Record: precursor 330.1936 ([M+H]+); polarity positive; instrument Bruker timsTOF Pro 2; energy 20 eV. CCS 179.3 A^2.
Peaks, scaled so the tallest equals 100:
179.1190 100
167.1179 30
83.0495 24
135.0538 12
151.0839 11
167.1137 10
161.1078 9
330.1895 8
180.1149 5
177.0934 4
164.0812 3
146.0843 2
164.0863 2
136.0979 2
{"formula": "C17H23N5O2", "smiles": "c1(C(=O)NCC2CCOC2c2cnn(CC)c2)cnc(C)nc1C"}
